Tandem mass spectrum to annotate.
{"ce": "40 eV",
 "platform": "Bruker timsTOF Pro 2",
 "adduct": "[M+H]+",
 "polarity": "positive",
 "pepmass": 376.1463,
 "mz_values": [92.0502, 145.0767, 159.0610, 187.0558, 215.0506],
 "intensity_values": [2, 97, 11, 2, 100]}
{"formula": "C22H18FN3O2", "smiles": "c1cc(C(=O)NCCc2nc3ccccc3[nH]2)ccc1Oc1ccc(F)cc1"}
